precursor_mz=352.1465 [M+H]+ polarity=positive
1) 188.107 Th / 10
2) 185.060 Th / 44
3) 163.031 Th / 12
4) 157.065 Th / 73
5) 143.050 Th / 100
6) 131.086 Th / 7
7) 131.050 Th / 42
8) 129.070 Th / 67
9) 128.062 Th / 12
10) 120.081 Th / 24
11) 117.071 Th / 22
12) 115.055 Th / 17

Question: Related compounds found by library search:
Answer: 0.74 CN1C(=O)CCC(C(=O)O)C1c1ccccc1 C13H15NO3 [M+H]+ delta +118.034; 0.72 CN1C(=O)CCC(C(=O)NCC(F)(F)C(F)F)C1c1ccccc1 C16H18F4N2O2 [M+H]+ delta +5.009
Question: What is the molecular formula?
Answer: C20H18FN3O2
Question: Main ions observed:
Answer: 163.031 C8H4FN2O+; 157.065 C11H9O+; 143.050 C10H7O+; 129.070 C10H9+; 120.081 C8H10N+
Question: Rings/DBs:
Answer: 13
Question: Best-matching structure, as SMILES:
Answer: CN1C(=O)CCC(c2nc(-c3ccc(F)cc3)no2)C1c1ccccc1
Question: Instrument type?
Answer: Bruker timsTOF Pro 2
Question: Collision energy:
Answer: 40 eV
Question: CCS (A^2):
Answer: 187.7
